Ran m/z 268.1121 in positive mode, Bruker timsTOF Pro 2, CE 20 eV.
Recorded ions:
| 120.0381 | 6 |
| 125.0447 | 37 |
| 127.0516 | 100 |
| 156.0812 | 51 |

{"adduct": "[M+H]+", "candidate_formulas": "C12H14F5N (+0.7 ppm), C12H17N3O2S (+2.5 ppm), C11H22ClNO2S (-4.3 ppm); 19 CHNOPSFCl formulas within 10 ppm", "formula": "C12H17N3O2S", "fragments": "127.0516 C5H7N2O2+", "groups": "lactam; urea; thiophene", "smiles": "CCc1ccc(CNC(=O)NC2CNC(=O)C2)s1", "name": "3-[(5-ethylthiophen-2-yl)methyl]-1-(5-oxopyrrolidin-3-yl)urea"}
